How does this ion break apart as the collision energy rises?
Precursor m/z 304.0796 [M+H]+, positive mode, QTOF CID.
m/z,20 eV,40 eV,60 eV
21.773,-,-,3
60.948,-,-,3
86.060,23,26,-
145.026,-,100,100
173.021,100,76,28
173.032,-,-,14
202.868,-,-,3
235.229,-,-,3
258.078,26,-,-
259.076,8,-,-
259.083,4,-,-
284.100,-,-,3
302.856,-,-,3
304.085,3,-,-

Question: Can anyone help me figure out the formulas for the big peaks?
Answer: 258.078 C12H11F3NO2+; 145.026 C7H4F3+; 86.060 C4H8NO+
Question: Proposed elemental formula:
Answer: C13H12F3NO4
Question: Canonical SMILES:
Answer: O=C(O)C1COCCN1C(=O)c1cccc(C(F)(F)F)c1
